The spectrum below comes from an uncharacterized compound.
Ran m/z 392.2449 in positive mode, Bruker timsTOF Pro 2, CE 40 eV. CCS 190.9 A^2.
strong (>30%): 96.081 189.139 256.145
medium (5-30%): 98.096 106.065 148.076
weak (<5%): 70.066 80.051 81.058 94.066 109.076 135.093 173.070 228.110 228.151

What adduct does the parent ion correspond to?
[M+H]+
Anyone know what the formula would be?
C23H29N5O
Predicted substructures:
tertiary amine; pyridine; piperidine; pyrimidine
Predicted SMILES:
Cc1cccn2c(=O)cc(CN(C)C3CCN(CCc4ccncc4)CC3)nc12
Molecule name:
9-methyl-2-{[methyl({1-[2-(pyridin-4-yl)ethyl]piperidin-4-yl})amino]methyl}-4H-pyrido[1,2-a]pyrimidin-4-one
